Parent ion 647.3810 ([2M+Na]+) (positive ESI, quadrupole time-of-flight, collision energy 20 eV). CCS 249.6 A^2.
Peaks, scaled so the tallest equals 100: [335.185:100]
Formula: C18H24N4O. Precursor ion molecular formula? C36H48N8NaO2+.
